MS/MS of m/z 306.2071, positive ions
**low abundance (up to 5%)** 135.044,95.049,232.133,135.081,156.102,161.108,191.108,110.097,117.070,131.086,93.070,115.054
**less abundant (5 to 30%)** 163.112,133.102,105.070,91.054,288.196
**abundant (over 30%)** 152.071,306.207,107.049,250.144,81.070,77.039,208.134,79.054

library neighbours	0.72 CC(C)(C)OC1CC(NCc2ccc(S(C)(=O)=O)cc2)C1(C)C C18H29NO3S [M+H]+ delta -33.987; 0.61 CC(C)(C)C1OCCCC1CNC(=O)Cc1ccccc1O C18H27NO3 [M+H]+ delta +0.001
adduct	[M+H]+
neutral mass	305.1991
candidate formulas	C15H28FNO4 (-1.4 ppm), C18H27NO3 (+2.4 ppm), C16H24FN5 (-5.7 ppm), C11H24FN7O2 (+7.4 ppm), C15H31NO3S (-8.7 ppm); 10 CHNOPSFCl formulas within 10 ppm
formula	C18H27NO3
groups	amide, alcohol, benzene ring
smiles	C(Oc1ccc(C(C)(C)C)cc1)C(=O)NC1CCC(O)CC1
instrument	Bruker timsTOF Pro 2
collision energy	stepped 20/40/60 eV
ccs	189.1
